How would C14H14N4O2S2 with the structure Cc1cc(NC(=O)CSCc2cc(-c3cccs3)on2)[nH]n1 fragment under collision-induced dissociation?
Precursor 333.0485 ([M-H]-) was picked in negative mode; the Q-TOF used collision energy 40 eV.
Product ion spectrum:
(96.0568 1.00) C4H6N3-, (122.0358 0.09) C5H4N3O-, (138.0674 0.08) C6H8N3O-, (150.0024 0.06) C7H4NOS-, (170.0395 0.03) C6H8N3OS-
CCS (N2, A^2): 173.2
